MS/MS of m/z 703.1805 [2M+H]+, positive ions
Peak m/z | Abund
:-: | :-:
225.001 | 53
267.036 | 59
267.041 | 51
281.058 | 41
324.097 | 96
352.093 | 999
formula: C16H15F2N3O2S
fragments: 352.093 C16H16F2N3O2S+
instrument: Bruker timsTOF Pro 2
collision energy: 40 eV
ccs: 227.0
